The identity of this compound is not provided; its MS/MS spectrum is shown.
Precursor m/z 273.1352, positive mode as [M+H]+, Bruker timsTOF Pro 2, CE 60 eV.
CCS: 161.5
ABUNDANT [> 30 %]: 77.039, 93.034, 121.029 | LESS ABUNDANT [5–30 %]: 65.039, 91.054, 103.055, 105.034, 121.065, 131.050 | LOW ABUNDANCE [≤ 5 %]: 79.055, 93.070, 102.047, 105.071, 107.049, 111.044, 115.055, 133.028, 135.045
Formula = C14H16N4O2
Smiles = CCOc1ccccc1C(=O)N1CC(n2ccnn2)C1
